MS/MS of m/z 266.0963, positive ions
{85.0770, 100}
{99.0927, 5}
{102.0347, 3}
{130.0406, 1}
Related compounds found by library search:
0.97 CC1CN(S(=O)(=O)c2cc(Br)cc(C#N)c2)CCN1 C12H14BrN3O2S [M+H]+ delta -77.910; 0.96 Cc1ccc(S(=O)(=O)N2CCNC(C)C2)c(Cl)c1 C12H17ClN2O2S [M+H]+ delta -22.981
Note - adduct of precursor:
[M+H]+
Which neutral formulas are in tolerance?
C20H11N (-0.5 ppm), C10H9F2N7 (+1.0 ppm), C12H15N3O2S (+2.0 ppm), C14H13F2NO2 (-9.1 ppm); 22 CHNOPSFCl formulas within 10 ppm
Elemental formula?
C12H15N3O2S
Report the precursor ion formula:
C12H16N3O2S+
Assigned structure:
CC1CN(S(=O)(=O)c2ccc(C#N)cc2)CCN1
What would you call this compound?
4-[(3-methylpiperazin-1-yl)sulfonyl]benzonitrile
Which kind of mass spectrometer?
Bruker timsTOF Pro 2
CE:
40 eV
Collision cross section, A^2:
164.3
